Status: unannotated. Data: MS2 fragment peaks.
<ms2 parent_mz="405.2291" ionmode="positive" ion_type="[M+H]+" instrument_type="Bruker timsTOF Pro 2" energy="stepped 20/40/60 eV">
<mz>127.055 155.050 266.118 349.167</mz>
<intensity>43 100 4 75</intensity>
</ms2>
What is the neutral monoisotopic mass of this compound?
404.2212
Looking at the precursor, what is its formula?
C24H29N4O2+
Major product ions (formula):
349.167 C20H21N4O2+; 266.118 C17H16NO2+; 155.050 C11H7O+; 127.055 C10H7+
Fragment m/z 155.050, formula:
C11H7O+
Can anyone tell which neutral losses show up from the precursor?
C4H8 (butene) to 349.167
Empirical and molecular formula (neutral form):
C24H28N4O2
Total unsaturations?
13
Which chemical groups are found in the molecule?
amide; benzene ring; piperidine; pyrazole
Give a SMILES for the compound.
CC(C)(C)n1ccc(NC(=O)C2CCN(C(=O)c3cccc4ccccc34)CC2)n1
